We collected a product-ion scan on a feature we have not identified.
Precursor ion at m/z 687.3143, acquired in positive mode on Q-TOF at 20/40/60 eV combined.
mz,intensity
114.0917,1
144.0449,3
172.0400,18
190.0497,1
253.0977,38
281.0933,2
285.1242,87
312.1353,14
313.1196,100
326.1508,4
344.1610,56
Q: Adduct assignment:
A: [2M+H]+
Q: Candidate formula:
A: C18H21N3O4
Q: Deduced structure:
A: CNC(=O)C1(COC)CCCN1C(=O)c1cc2ccccc2c(=O)[nH]1
